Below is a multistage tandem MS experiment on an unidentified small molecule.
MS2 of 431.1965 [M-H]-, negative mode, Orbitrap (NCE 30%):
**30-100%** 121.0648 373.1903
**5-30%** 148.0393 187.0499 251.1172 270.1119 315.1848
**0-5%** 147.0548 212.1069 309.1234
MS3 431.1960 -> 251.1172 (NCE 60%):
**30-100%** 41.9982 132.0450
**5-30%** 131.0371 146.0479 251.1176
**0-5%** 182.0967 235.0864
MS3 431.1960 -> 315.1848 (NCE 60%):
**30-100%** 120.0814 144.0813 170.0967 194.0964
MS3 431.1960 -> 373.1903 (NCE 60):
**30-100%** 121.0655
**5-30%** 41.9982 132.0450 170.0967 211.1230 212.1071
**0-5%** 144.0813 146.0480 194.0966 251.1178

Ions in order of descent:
C26H27N2O4- -(C10H12O3)-> C16H15N2O-
C26H27N2O4- -(C2H2O2)-> C24H25N2O2-
Composition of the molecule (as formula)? C26H28N2O4. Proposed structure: Cc1cccc(C)c1OCC(=O)Nc1cccc(NC(=O)COc2c(C)cccc2C)c1. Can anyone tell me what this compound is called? 2-(2,6-dimethylphenoxy)-N-(3-{[(2,6-dimethylphenoxy)acetyl]amino}phenyl)acetamide.
